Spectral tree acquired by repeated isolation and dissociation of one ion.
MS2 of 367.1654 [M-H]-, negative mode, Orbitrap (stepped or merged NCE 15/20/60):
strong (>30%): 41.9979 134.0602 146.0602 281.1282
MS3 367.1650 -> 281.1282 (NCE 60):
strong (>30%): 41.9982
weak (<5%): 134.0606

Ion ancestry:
C21H23N2O4- -(C4H6O2)-> C17H17N2O2-
Q: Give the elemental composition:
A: C21H24N2O4
Q: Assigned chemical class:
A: Organic acids and derivatives > Peptidomimetics > Hybrid peptides
Q: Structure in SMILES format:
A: c1cc(C(=O)NC(Cc2ccccc2)C(=O)NCCC(=O)OC)ccc1C
